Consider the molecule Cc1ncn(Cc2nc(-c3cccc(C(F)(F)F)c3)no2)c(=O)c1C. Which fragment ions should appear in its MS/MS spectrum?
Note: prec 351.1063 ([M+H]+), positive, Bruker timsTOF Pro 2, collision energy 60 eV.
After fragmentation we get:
**TALL, 30-100%** 145.026 199.048
**MEDIUM, 5-30%** 70.066 98.061 109.076 110.061 111.068 172.038 173.028
**SHORT, 0-5%** 82.066 95.030 107.061 125.020 125.071 167.041
CCS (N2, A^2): 184.2
